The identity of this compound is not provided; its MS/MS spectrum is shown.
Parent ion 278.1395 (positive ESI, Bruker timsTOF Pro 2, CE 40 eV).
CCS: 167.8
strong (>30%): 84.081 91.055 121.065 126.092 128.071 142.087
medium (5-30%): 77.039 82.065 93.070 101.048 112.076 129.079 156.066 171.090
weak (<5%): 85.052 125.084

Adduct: [M+H]+
Neutral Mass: 277.1314
Precursor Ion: C15H20NO4+
Formula: C15H19NO4
Groups: carboxylic acid, amide, benzene ring, pyrrolidine
Smiles: Cc1ccc(OCC(=O)N2CCC(C)(C(=O)O)C2)cc1
